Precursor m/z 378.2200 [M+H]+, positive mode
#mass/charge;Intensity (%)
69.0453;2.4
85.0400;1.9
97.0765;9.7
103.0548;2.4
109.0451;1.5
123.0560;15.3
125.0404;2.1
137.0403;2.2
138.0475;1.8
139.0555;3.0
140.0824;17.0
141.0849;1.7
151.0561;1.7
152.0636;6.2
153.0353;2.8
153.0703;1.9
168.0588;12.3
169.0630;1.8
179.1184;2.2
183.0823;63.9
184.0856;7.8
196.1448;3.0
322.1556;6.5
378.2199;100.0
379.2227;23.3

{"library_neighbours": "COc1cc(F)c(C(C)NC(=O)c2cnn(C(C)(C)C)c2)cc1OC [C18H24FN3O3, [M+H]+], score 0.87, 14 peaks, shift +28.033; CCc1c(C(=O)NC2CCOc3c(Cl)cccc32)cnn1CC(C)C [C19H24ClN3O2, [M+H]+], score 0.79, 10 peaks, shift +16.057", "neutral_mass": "377.2115", "formula": "C20H28FN3O3", "neutral_losses": "C4H8 (butene) to 322.1556", "name": "5-ethyl-N-[1-(2-fluoro-4,5-dimethoxyphenyl)ethyl]-1-(2-methylpropyl)-1H-pyrazole-4-carboxamide", "smiles": "CCc1c(C(=O)NC(C)c2cc(OC)c(OC)cc2F)cnn1CC(C)C", "instrument": "Bruker timsTOF Pro 2", "collision_energy": "stepped 20/40/60 eV", "ccs": "202.2"}
